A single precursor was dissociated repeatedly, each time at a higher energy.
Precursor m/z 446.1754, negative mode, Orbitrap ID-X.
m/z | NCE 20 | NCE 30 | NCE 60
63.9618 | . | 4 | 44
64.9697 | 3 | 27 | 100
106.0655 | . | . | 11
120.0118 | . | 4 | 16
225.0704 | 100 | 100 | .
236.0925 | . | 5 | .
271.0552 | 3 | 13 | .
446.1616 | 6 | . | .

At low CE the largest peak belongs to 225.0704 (C10H13N2O2S-); by high CE, 64.9697 (HO2S-) is largest.
{"adduct": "[M-H]-", "formula": "C22H29N3O5S", "smiles": "COc1ccc(CC(=O)NCCS(=O)(=O)N2CCN(c3ccccc3)CC2)cc1OC"}
